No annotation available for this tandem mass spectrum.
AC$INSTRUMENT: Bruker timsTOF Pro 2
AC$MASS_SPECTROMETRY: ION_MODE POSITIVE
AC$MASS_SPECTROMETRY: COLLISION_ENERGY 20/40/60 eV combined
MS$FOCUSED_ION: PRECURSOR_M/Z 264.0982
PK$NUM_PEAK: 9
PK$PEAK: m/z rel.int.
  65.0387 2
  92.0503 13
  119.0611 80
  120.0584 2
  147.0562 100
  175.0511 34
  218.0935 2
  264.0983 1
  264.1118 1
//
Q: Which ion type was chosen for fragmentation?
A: [M+H]+
Q: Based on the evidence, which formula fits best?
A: C12H13N3O4
Q: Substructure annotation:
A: carboxylic acid, amide, benzene ring, imidazole
Q: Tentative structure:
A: CC(NC(=O)Cn1c(=O)[nH]c2ccccc21)C(=O)O
Q: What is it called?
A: (2S)-2-[2-(2-oxo-2,3-dihydro-1H-1,3-benzodiazol-1-yl)acetamido]propanoic acid
